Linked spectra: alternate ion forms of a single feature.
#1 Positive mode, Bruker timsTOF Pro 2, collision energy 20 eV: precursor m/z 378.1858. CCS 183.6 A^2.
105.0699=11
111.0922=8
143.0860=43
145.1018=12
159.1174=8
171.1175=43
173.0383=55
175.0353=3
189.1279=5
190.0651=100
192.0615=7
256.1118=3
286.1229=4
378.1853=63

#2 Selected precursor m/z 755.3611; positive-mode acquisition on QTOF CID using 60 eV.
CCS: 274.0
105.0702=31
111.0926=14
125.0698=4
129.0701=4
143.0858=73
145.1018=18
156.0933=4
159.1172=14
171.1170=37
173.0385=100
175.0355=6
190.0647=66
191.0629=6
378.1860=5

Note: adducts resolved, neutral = 377.1785 from 378.1858 as [M+H]+; 377.1769 from 755.3611 as [2M+H]+.
1. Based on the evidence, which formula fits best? C19H27N3O3S
2. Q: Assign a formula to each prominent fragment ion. from the [2M+H]+ precursor, 190.0647 C6H12N3O2S+, 171.1170 C13H15+, 145.1018 C11H13+, 143.0858 C11H11+, 105.0702 C8H9+
3. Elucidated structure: Cc1nn(C)c(C)c1S(=O)(=O)NCC1(c2ccccc2C)CCOCC1
4. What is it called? 1,3,5-trimethyl-N-{[4-(2-methylphenyl)oxan-4-yl]methyl}-1H-pyrazole-4-sulfonamide
